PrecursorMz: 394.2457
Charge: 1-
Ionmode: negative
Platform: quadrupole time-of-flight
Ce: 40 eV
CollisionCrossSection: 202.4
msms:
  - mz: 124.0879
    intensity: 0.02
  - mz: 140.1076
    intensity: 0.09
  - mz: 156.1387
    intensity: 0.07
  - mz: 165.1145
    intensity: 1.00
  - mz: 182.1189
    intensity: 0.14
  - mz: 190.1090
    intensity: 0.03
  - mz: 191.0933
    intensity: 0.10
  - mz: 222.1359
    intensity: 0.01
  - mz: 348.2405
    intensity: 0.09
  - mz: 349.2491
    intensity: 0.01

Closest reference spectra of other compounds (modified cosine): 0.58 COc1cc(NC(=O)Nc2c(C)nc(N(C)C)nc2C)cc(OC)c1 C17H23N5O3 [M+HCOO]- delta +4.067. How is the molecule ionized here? [M+HCOO]-. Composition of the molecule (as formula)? C18H31N5O2. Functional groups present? alcohol, urea. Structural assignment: CCc1nc2n(n1)CC(NC(=O)NCC(C)(O)C1CCCCC1)CC2.
